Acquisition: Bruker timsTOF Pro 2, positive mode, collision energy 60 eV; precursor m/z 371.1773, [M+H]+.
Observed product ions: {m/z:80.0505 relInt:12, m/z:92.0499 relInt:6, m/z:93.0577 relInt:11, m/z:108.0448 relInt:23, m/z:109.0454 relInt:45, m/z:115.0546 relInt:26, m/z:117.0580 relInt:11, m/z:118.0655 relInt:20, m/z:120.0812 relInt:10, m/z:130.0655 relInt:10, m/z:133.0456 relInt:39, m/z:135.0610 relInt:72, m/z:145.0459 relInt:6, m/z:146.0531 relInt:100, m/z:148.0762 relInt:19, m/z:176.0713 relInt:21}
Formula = C21H23FN2O3
Fragments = 146.0531 C10H7F+; 135.0610 C9H8F+; 133.0456 C9H6F+; 115.0546 C9H7+; 109.0454 C7H6F+
Smiles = O=C(NC1CCOC(c2ccc(F)cc2)C1)C1CCOC1c1cccnc1
